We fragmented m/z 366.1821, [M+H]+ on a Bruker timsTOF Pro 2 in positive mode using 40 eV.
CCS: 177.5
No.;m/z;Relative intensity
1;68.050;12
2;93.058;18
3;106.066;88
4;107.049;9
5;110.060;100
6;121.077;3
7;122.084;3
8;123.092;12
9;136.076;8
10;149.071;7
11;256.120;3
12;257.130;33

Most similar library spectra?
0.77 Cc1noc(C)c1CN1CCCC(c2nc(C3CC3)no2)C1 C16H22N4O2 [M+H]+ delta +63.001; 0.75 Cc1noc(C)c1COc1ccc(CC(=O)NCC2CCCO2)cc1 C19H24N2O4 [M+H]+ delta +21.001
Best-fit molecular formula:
C21H23N3O3
Give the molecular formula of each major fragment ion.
257.130 C15H17N2O2+; 110.060 C6H8NO+; 106.066 C7H8N+; 93.058 C6H7N+; 68.050 C4H6N+
Anything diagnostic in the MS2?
107.049 = hydroxybenzyl
Substructures:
amide, benzene ring, pyridine
Structure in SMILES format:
Cc1noc(C)c1COc1ccc(CC(=O)NCCc2cccnc2)cc1
